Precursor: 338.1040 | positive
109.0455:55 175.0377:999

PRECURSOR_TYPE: [M+H]+
Assigned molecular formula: C14H18F3NO3S
Tentative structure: c1cc(CN(CC)C2CCS(=O)(=O)C2)ccc1OC(F)(F)F
MS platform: Bruker timsTOF Pro 2
CE: 40 eV
CCS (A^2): 172.9
